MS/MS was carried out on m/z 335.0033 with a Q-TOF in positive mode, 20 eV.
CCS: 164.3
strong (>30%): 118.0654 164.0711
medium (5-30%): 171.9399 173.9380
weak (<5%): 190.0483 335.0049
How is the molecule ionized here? [M+H]+. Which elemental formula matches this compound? C14H11BrN2O3. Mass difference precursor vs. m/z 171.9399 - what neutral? C9H9NO2. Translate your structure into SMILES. O=C(O)C1CN(C(=O)c2cc(Br)c[nH]2)c2ccccc21.
